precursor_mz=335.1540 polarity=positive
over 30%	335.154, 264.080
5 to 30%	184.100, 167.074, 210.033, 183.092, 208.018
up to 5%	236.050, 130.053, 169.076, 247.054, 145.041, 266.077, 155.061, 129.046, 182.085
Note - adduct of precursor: [M+H]+. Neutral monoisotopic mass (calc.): 334.1463. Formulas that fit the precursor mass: C12H25ClF2N2O4 (-1.1 ppm), C16H22N4O2S (+1.1 ppm), C12H22N4O7 (-6.4 ppm); 53 CHNOPSFCl formulas within 10 ppm. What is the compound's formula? C16H22N4O2S. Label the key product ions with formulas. 264.080 C12H14N3O2S+; 236.050 C10H10N3O2S+; 210.033 C8H8N3O2S+; 208.018 C8H6N3O2S+; 184.100 C12H12N2+; 183.092 C12H11N2+; 167.074 C12H9N+; 130.053 C8H6N2+. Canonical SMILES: N#Cc1cc(S(N)(=O)=O)ccc1N1CCC(N2CCCC2)CC1. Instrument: Bruker timsTOF Pro 2. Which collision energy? 20/40/60 eV combined. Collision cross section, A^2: 179.1.
